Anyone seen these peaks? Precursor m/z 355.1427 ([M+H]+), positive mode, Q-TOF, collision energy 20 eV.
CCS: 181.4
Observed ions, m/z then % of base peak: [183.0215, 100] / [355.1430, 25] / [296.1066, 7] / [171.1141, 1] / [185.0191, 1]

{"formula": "C17H23ClN2O4", "smiles": "CNC(=O)C1(COC)CCCN1Cc1cc2c(cc1Cl)OCCO2"}
